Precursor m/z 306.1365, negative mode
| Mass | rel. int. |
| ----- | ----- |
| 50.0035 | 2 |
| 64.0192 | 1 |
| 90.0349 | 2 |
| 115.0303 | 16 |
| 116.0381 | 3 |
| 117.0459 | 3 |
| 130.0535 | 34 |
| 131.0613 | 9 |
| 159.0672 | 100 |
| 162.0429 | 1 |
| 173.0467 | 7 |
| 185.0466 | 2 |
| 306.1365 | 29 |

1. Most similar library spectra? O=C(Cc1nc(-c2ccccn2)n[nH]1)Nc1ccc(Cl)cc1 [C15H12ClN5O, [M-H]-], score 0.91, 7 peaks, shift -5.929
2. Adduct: [M-H]-
3. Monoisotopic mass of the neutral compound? 307.1433
4. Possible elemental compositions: C11H22ClF4N3 (-0.2 ppm), C14H26FNOS2 (-0.7 ppm), C17H17N5O (+1.5 ppm), C15H22N3O2P (-3.9 ppm); 11 CHNOPSFCl formulas within 5 ppm
5. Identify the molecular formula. C17H17N5O
6. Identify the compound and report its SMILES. [nH]1nc(-c2ccccn2)nc1CC(=O)Nc1cc(C)cc(C)c1
7. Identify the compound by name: N~1~-(3,5-DIMETHYLPHENYL)-2-[3-(2-PYRIDYL)-1H-1,2,4-TRIAZOL-5-YL]ACETAMIDE
8. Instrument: Orbitrap ID-X, MSn scans merged into one pseudo-MS2
9. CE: stepped or merged NCE 20/30/40/60
